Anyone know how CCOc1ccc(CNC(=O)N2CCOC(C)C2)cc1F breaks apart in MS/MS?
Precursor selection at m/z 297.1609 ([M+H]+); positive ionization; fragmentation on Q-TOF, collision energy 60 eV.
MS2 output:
STRONG (30-100%):
77.039 [C6H5+]	125.040 [C7H6FO+]
MEDIUM (5-30%):
70.029 [C3H4NO+]	105.034 [C7H5O+]
CCS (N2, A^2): 173.4
